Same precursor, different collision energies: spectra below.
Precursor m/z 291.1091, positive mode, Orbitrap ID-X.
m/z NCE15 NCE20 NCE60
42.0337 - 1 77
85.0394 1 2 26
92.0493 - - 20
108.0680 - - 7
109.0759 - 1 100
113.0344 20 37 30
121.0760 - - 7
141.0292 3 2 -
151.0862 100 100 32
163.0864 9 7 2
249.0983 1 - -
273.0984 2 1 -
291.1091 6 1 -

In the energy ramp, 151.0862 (C8H11N2O+) starts as the base peak and 109.0759 (C6H9N2+) ends as it.
Q: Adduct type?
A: [M+H]+
Q: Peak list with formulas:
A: 151.0862 C8H11N2O+; 113.0344 C4H5N2O2+; 109.0759 C6H9N2+; 92.0493 C6H6N+; 85.0394 C3H5N2O+; 42.0337 C2H4N+
Q: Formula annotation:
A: C13H14N4O4
Q: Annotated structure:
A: CC(=O)Nc1ccc(NC(=O)CN2CC(=O)NC2=O)cc1
